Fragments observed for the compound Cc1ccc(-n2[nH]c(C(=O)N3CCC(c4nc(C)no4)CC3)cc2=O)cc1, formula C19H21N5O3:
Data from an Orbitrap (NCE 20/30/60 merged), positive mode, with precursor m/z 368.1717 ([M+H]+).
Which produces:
mz = [68.013,79.054,103.054,106.065,118.065,130.065,145.076,146.060,158.047,201.066,219.076,368.171]
intensity = [4,10,3,4,5,8,3,12,3,10,100,30]
ann = ["C3H2NO+","C6H7+","","","","","C9H9N2+","","C9H6N2O+","C11H9N2O2+","","C19H22N5O3+"]
